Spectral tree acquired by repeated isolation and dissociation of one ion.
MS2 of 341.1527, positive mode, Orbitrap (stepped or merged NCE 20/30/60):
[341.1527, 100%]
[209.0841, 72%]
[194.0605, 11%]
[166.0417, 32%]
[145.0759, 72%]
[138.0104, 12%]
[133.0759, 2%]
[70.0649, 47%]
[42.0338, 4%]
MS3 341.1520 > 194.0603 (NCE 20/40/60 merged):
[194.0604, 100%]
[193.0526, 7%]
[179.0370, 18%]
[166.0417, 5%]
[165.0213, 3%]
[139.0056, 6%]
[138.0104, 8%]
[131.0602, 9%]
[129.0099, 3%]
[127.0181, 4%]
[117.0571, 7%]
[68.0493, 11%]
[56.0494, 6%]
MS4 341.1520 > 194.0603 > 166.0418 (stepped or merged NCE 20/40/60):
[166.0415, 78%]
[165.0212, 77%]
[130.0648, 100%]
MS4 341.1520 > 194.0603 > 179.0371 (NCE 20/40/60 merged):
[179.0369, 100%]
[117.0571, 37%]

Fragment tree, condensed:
C19H22ClN4+ -(C9H11N2)-> C10H11ClN2+ -(CH2N)-> C9H9ClN+
C19H22ClN4+ -(C9H11N2)-> C10H11ClN2+ -(CH3)-> C9H8ClN2+
- Which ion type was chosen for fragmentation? [M+H]+
- What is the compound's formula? C19H21ClN4
- Please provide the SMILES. Cn1c(CN2CCN(c3cccc(Cl)c3)CC2)nc2ccccc21
